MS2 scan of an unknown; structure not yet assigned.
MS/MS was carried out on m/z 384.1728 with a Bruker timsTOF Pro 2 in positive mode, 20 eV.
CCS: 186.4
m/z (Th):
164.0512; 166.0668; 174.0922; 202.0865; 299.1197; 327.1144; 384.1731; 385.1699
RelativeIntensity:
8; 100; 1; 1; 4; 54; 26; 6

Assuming [M+H]+, what neutral mass results? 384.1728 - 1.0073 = 383.1655 Da.
Elemental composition C21H22FN3O3 (+2.6 ppm, RDBE 12), picked from 81 formulas within 10 ppm.
Explained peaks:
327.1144 C18H16FN2O3+, loss of C3H7N
299.1197 C17H16FN2O2+, loss of C4H7NO
166.0668 C9H9FNO+, loss of C12H14N2O2
164.0512 C9H7FNO+, loss of C12H16N2O2
Assign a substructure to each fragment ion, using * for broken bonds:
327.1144 *C(=O)c1cccc(CNC(=O)CN2CCOc3cccc(F)c32)c1
299.1197 *c1cccc(CNC(=O)CN2CCOc3cccc(F)c32)c1
166.0668 *CN1CCOc2cccc(F)c21
164.0512 *CN1CCOc2cccc(F)c21
Structure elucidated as O=C(CN1CCOc2cccc(F)c21)NCc1cccc(C(=O)NC2CC2)c1; its formula is C21H22FN3O3.
